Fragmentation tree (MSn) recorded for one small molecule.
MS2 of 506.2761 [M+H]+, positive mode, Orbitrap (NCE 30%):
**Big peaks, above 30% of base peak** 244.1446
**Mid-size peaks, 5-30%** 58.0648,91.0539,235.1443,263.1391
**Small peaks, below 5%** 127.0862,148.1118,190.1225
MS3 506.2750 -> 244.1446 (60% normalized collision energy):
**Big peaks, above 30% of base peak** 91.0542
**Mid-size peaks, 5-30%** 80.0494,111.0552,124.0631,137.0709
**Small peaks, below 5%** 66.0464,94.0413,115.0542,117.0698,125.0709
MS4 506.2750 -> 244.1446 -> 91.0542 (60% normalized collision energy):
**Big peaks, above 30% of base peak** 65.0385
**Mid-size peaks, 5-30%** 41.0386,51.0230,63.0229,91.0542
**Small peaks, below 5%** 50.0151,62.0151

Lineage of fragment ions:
C28H36N5O4+ -(C14H18N2O3)-> C14H18N3O+ -(C7H11N3O)-> C7H7+
Q: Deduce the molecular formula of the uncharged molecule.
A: C28H35N5O4
Q: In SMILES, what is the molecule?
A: C1CC2=NN(C)C(=O)C2(Cc2ccccc2)CN1C(=O)C(COCc1ccccc1)NC(=O)C(C)(C)N
Q: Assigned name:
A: Capromorelin
